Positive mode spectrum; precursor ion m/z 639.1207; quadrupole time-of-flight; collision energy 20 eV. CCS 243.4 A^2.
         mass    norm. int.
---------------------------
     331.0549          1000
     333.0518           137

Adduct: [2M+Na]+
Formula: C14H16N2O2S2
Precursor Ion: C28H32N4NaO4S4+
Fragments: 331.0549 C14H16N2NaO2S2+
